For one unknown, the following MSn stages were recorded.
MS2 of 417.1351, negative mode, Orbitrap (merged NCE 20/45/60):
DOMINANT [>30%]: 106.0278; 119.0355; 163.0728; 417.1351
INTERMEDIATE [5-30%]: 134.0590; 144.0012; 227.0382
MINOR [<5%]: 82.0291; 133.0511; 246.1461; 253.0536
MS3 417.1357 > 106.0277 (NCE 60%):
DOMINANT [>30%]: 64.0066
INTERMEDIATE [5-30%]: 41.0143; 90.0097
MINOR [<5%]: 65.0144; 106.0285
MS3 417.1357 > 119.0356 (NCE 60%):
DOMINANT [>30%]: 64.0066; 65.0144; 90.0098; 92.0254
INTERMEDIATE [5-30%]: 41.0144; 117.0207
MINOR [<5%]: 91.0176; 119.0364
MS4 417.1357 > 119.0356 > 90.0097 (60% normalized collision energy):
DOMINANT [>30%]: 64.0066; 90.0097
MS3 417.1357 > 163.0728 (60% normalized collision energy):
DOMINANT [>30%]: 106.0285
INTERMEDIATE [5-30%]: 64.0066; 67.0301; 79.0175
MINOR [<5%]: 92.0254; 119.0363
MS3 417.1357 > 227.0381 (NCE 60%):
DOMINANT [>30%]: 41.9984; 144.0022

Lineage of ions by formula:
C18H19ClFN8O- -(C13H16ClFN4O)-> C5H3N4- -(CH3N)-> C4N3-
C18H19ClFN8O- -(C12H12ClFN2O)-> C6H7N6-
Q: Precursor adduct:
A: [M-H]-
Q: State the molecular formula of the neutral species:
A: C18H20ClFN8O
Q: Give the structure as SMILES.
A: CCn1nnc2c(N3CCN(CC(=O)Nc4ccc(F)c(Cl)c4)CC3)ncnc21
